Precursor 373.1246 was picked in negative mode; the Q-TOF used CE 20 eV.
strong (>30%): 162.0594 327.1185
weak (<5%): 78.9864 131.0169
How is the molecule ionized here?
[M+HCOO]-
Calculate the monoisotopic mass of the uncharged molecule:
328.1257
Precursor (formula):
C16H22FN2O5S-
Fragment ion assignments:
327.1185 C15H20FN2O3S-, 162.0594 C6H12NO2S-, 131.0169 C5H7O2S-, 78.9864 CH3O2S-
What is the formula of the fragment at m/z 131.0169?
C5H7O2S-
Identify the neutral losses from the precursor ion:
CH2O2 (formic acid from the adduct) to 327.1185
State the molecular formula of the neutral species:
C15H21FN2O3S
Double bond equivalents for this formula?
6
Does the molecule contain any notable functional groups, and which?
amide; sulfone; tertiary amine; benzene ring; aryl fluoride
Structural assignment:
Cc1cc(CNC(=O)CC2CS(=O)(=O)CCN2C)ccc1F
